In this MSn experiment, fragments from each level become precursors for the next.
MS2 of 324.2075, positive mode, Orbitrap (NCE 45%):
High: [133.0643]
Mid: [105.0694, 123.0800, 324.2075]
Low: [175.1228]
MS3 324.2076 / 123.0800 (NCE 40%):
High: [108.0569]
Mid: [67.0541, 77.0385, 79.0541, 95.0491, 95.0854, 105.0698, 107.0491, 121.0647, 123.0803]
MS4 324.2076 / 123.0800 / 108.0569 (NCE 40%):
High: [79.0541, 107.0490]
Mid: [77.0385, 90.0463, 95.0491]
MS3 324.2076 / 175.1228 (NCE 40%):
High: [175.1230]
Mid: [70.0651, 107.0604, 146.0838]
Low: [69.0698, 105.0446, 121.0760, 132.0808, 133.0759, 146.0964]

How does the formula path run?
C20H26N3O+, minus C9H11NO gives C11H15N2+
ADDUCT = [M+H]+
FORMULA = C20H25N3O
SMILES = Cc1ccc(C)c(C(=O)NCC2CCN(c3ccncc3)CC2)c1
NAME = 2,5-dimethyl-N-{[1-(pyridin-4-yl)piperidin-4-yl]methyl}benzamide
